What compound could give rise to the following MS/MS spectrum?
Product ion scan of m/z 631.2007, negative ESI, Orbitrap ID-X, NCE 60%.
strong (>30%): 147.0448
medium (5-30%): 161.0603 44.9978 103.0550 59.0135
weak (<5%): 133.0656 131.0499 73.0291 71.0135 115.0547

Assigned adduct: [M+HCOO]-. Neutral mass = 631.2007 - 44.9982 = 586.2025 Da.
The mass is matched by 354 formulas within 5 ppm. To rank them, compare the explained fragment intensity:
C34H34O7S 0.0 ppm, 100%
C28H33F3O10 -0.1 ppm, 100%
C26H30N6O10 +0.3 ppm, 100%
C30H34O12 -4.3 ppm, 100%
Fragment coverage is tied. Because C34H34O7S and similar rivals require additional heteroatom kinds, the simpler C30H34O12 is chosen (-4.3 ppm; RDBE 14).
Diagnostic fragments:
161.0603 C10H9O2-, loss of C21H26O12
147.0448 C9H7O2-, loss of C22H28O12
133.0656 C9H9O-, loss of C22H26O13
131.0499 C9H7O-, loss of C22H28O13
103.0550 C8H7-, loss of C23H28O14
59.0135 C2H3O2-, loss of C29H32O12; acetate or sugar cross-ring ion
44.9978 CHO2-, loss of C30H34O12
Annotation: CC1OC(OCC2OC(OC(=O)C=Cc3ccccc3)C(O)C(O)C2O)C(O)C(OC(=O)C=Cc2ccccc2)C1O, C30H34O12
